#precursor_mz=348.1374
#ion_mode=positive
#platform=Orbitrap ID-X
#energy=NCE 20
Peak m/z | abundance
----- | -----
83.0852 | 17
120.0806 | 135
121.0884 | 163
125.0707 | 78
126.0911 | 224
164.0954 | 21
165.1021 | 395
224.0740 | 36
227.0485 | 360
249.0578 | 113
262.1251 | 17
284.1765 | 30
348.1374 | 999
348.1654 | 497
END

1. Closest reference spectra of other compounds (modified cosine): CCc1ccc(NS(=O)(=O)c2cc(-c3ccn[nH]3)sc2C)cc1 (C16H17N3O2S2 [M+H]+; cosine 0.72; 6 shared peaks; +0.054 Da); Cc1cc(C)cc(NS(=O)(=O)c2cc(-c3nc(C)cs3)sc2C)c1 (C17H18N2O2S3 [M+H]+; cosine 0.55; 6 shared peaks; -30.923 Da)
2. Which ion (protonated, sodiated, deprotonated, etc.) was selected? [M+H]+
3. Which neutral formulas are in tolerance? C17H21N3O3S (-0.7 ppm), C14H19F2N3O5 (+2.4 ppm), C19H22ClNO3 (+3.8 ppm); 36 CHNOPSFCl formulas within 5 ppm
4. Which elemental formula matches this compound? C17H21N3O3S
5. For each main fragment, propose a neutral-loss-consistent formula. 227.0485 C9H11N2O3S+, 165.1021 C9H13N2O+, 121.0884 C8H11N+, 120.0806 C8H10N+
